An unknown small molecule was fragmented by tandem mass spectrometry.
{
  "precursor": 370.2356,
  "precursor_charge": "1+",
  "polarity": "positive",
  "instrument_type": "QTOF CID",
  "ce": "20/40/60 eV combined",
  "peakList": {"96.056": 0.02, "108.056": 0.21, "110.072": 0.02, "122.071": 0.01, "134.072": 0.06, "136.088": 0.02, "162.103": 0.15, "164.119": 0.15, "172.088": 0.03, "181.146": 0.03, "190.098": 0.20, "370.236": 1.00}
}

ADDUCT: [M+H]+
NEUTRAL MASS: 369.2277
FRAGMENTS: 190.098 C10H12N3O+, 164.119 C9H14N3+, 162.103 C9H12N3+, 134.072 C7H8N3+, 108.056 C5H6N3+
FORMULA: C19H27N7O
SMILES: Cn1nccc1N1CCCC(NC(=O)C2CCN(c3cnccn3)CC2)C1
NAME: N-[1-(1-methyl-1H-pyrazol-5-yl)piperidin-3-yl]-1-(pyrazin-2-yl)piperidine-4-carboxamide
